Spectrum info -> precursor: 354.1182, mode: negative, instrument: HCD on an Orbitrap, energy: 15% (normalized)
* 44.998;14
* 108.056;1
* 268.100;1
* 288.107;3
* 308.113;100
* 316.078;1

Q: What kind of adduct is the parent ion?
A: [M+HCOO]-
Q: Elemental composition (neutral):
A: C14H14F3N5
Q: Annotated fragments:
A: 308.113 C14H13F3N5-
Q: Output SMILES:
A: Cc1cc(NC2CN(c3cc(C(F)(F)F)ccn3)C2)ncn1
